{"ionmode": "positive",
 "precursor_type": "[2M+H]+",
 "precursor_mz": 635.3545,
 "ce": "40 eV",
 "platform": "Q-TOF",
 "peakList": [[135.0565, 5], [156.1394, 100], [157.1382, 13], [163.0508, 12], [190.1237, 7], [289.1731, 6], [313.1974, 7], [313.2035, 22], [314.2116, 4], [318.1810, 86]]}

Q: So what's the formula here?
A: C17H23N3O3
Q: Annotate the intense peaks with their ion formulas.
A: 318.1810 C17H24N3O3+, 163.0508 C8H7N2O2+, 156.1394 C9H18NO+
Q: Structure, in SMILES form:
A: O=C(NCC(=O)N1CCCC1C1CCOCC1)c1cccnc1
